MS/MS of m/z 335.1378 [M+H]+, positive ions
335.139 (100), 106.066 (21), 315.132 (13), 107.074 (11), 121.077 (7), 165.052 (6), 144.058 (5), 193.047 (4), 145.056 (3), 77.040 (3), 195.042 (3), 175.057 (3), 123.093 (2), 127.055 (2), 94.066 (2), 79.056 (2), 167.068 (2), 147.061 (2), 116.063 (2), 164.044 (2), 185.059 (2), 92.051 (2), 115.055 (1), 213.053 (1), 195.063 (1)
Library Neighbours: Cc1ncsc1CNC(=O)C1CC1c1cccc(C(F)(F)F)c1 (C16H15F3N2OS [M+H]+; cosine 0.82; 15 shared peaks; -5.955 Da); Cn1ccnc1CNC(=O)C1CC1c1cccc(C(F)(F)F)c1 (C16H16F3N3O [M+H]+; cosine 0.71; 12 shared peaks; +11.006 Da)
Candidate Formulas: C18H17F3N2O (+3.7 ppm), C8H24ClN6O4P (+6.0 ppm), C15H21F3N2OS (-6.4 ppm), C13H20F2N4O2S (+9.0 ppm); 63 CHNOPSFCl formulas within 10 ppm
Formula: C18H17F3N2O
Fragments: 315.132 C18H17F2N2O+, 193.047 C11H7F2O+, 144.058 C10H8O+
Groups: amide; benzene ring; pyridine; trifluoromethyl
Name: N-[(6-methylpyridin-3-yl)methyl]-2-[3-(trifluoromethyl)phenyl]cyclopropane-1-carboxamide
Smiles: c1(C)ccc(CNC(=O)C2CC2c2cccc(C(F)(F)F)c2)cn1
Instrument: Bruker timsTOF Pro 2
Collision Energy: 20/40/60 eV combined
Ccs: 186.5
